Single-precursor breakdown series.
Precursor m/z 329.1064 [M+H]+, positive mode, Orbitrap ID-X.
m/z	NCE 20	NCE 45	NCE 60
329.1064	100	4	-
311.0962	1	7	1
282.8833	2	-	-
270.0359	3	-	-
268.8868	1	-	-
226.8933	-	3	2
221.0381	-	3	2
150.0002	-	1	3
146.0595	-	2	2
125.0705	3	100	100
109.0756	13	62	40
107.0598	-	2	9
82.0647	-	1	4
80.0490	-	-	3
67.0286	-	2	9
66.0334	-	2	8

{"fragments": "109.0756 C6H9N2+", "formula": "C16H16N4O2S", "smiles": "CCOc1ccc2nc(NC(=O)c3nc(C)cc(C)n3)sc2c1"}
